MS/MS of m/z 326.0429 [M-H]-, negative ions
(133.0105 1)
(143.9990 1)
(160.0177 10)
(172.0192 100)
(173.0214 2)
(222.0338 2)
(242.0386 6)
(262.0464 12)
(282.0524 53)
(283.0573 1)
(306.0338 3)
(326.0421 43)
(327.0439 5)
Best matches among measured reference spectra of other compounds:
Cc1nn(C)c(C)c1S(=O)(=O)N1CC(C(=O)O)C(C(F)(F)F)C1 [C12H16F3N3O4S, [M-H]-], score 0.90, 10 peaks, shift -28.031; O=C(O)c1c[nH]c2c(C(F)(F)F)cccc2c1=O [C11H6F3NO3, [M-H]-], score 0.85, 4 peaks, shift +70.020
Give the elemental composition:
C10H12F3N3O4S
Composition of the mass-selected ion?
C10H11F3N3O4S-
Main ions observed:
282.0524 C9H11F3N3O2S-, 262.0464 C9H10F2N3O2S-, 172.0192 C5H6N3O2S-
Which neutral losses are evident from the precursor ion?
CO2 (carbon dioxide) to 282.0524
Predicted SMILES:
Cc1[nH]ncc1S(=O)(=O)N1CC(C(=O)O)C(C(F)(F)F)C1
Which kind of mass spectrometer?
Bruker timsTOF Pro 2
CE:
20 eV
Collision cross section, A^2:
174.0
